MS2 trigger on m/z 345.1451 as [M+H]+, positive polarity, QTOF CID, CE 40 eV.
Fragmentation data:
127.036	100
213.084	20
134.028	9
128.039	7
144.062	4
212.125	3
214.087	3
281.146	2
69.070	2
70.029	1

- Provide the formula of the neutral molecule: C16H22F2N2O2S
- Deduce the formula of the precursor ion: C16H23F2N2O2S+
- Annotated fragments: 213.084 C10H11F2N2O+; 134.028 C4H8NO2S+; 127.036 C7H5F2+
- Exam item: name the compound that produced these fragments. 1-cyclopentyl-1-[(2,5-difluorophenyl)methyl]-3-(2-methanesulfinylethyl)urea
- Compound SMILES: CS(=O)CCNC(=O)N(Cc1cc(F)ccc1F)C1CCCC1
